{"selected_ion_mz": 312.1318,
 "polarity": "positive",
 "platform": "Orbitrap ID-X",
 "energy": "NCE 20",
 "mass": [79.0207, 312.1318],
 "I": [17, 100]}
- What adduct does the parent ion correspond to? [M+Na]+
- Determine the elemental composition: C15H19N3O3
